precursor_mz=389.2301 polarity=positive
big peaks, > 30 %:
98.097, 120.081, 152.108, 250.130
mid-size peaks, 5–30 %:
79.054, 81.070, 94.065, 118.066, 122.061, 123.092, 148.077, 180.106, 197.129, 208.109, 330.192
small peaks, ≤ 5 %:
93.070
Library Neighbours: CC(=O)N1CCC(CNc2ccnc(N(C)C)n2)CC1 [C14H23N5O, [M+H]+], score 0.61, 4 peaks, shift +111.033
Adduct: [M+H]+
Candidate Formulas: C19H28N6O3 (+1.4 ppm), C18H32F4O4 (-2.2 ppm), C17H33N4O4P (-2.9 ppm), C11H32N8O5S (+3.1 ppm); 63 CHNOPSFCl formulas within 10 ppm
Formula: C19H28N6O3
Fragments: 250.130 C11H16N5O2+, 208.109 C10H14N3O2+, 148.077 C9H10NO+, 123.092 C7H11N2+, 120.081 C8H10N+, 98.097 C6H12N+, 81.070 C6H9+, 79.054 C6H7+
Smiles: COCCn1nnc2c1CC(c1nc(C3(NC(C)=O)CCCCC3)no1)CC2
Instrument: Bruker timsTOF Pro 2
Collision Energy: 40 eV
Ccs: 188.9
